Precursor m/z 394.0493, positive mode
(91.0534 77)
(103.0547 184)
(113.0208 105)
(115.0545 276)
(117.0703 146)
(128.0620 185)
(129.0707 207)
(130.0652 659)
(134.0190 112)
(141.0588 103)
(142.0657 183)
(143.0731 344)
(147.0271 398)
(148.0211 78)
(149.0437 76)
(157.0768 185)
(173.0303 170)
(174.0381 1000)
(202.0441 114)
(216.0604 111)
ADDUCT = [M+H]+
CANDIDATE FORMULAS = C9H15ClF3N7OS2 (0.0 ppm), C17H13F2N3O2S2 (+0.8 ppm), C10H10F2N7O6P (+5.6 ppm); 196 CHNOPSFCl formulas within 10 ppm
FORMULA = C17H13F2N3O2S2
FRAGMENTS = 117.0703 C9H9+, 115.0545 C9H7+, 103.0547 C8H7+
NAME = 3,4-difluoro-N-[5-(1-phenylcyclopropyl)-1,3,4-thiadiazol-2-yl]benzene-1-sulfonamide
SMILES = O=S(=O)(Nc1nnc(C2(c3ccccc3)CC2)s1)c1ccc(F)c(F)c1
INSTRUMENT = Bruker timsTOF Pro 2
COLLISION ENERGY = 60 eV
CCS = 278.1
